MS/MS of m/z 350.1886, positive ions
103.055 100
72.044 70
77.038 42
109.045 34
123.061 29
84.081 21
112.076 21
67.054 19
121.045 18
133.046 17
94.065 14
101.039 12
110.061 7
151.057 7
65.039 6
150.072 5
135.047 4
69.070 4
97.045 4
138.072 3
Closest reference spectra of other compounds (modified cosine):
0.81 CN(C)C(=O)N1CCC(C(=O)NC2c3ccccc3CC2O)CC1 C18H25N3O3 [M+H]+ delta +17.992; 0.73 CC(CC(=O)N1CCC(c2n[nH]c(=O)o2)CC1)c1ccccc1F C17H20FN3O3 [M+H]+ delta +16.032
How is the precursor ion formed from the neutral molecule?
[M+H]+
What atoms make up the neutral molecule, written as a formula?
C18H24FN3O3
Product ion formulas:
123.061 C8H8F+, 109.045 C7H6F+, 103.055 C8H7+, 77.038 C6H5+, 72.044 C3H6NO+
Lost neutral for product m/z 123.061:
C10H17N3O3
Calculate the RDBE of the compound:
8
Which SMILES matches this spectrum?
CN(C)C(=O)N1CCC(C(=O)NC2(c3ccccc3F)COC2)CC1
Instrument:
Bruker timsTOF Pro 2
Which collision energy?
60 eV
Collision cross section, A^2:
178.8
